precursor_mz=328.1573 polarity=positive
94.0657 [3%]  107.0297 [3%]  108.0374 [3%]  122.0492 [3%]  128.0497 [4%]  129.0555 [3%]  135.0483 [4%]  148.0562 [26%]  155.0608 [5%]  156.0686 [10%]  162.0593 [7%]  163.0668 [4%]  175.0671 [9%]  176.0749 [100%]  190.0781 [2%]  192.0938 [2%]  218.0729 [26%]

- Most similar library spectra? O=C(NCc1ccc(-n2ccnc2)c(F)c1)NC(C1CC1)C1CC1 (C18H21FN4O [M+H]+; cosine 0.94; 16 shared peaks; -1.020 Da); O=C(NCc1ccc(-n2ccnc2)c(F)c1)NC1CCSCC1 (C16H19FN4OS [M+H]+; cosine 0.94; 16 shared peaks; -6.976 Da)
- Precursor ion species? [M+H]+
- Provide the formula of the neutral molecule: C17H18FN5O
- Which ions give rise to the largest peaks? 218.0729 C11H9FN3O+; 176.0749 C10H9FN2+; 175.0671 C10H8FN2+; 162.0593 C9H7FN2+; 155.0608 C10H7N2+
- Functional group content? urea; benzene ring; imidazole; aryl fluoride
- Annotated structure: Cn1ccc(CNC(=O)NCc2ccc(-n3ccnc3)c(F)c2)c1
- Instrument: Bruker timsTOF Pro 2
- Energy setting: 60 eV
- Collision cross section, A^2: 191.1
